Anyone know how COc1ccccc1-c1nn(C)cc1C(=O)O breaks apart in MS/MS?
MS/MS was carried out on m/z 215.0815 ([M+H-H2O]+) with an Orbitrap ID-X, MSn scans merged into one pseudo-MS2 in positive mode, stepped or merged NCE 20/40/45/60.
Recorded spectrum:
strong (>30%): 200.058 [C11H8N2O2+] 215.082 [C12H11N2O2+]
medium (5-30%): 116.049 129.045 143.060 [C9H7N2+] 146.060 171.055 [C10H7N2O+] 172.063 [C10H8N2O+] 187.087 [C11H11N2O+] 199.050 [C11H7N2O2+]
weak (<5%): 42.034 89.038 [C7H5+] 91.054 [C7H7+] 103.041 115.054 117.057 118.065 119.049 144.044 144.068 [C9H8N2+]
